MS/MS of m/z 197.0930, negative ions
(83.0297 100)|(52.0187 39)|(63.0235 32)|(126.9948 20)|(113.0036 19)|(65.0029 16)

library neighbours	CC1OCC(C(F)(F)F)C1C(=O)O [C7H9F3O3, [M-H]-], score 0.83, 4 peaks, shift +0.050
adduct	[M-H]-
candidate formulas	C7H16F2N2S (+0.3 ppm), C9H14N2O3 (-0.8 ppm)
formula	C9H14N2O3
rdbe	4
instrument	Orbitrap ID-X
collision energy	NCE 60%
